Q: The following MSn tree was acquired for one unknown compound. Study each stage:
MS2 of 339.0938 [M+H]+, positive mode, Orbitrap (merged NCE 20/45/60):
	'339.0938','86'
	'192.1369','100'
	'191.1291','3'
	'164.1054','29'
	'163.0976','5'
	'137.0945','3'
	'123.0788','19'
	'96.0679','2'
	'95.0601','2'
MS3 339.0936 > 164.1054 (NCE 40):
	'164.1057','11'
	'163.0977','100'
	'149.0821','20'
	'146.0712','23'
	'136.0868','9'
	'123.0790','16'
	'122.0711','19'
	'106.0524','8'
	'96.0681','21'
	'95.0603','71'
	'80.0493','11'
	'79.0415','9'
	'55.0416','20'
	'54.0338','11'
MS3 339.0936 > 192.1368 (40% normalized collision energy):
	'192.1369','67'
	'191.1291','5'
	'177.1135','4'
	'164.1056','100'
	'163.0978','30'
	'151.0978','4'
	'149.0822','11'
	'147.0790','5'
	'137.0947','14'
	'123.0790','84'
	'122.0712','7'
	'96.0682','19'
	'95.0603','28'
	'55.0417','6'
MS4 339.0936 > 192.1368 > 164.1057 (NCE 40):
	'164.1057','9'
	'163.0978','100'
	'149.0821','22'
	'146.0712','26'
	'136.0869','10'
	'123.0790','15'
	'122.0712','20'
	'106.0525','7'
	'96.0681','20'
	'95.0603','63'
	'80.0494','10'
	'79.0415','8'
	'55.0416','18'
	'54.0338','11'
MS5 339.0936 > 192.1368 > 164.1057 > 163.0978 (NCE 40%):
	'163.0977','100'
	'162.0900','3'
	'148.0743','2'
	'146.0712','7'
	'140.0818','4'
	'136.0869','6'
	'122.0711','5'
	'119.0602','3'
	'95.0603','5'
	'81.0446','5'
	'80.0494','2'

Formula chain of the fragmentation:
C14H19N4O2S2+ -(C6H7O2S2)-> C8H12N4+
C14H19N4O2S2+ -(C4H3O2S2)-> C10H16N4+ -(C2H4)-> C8H12N4+ -(H)-> C8H11N4+
formula: C14H18N4O2S2
smiles: Cc1nc(N2CCCC2)nc(C)c1NS(=O)(=O)c1cccs1
